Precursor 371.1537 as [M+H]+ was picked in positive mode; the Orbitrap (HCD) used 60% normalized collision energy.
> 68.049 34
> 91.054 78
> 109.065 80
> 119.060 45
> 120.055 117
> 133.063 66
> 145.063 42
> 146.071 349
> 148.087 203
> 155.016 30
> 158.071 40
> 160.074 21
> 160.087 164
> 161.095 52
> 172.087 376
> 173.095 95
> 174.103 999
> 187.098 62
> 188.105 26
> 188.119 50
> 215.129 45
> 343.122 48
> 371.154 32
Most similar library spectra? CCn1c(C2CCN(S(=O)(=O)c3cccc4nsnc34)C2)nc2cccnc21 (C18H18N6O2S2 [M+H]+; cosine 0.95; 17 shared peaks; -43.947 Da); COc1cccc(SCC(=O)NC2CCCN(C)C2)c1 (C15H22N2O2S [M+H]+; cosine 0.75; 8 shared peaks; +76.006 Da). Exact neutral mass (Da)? 370.1463. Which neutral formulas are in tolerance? C19H22N4O2S (+0.2 ppm), C15H27FO7S (+0.7 ppm), C19H19F5N2 (-1.1 ppm), C16H20F2N4O4 (+3.1 ppm); 44 CHNOPSFCl formulas within 5 ppm. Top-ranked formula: C19H22N4O2S. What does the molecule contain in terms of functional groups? sulfonamide, benzene ring, pyridine, pyrrolidine, imidazole. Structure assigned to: 3-{3-ETHYL-3H-IMIDAZO[4,5-B]PYRIDIN-2-YL}-1-(3-METHYLBENZENESULFONYL)PYRROLIDINE. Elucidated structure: CCn1c(C2CCN(S(=O)(=O)c3cccc(C)c3)C2)nc2cccnc21.
